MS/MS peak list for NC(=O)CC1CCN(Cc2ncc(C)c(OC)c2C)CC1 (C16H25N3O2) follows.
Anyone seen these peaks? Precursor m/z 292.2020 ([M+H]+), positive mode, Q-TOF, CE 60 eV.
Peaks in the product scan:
+++ (above 30% of base peak): [77.040, 91.055, 93.071, 120.082]
++ (5-30%): [79.055, 81.071, 82.067, 94.042, 94.066, 96.081, 106.066, 112.077, 123.069, 138.093, 150.092]
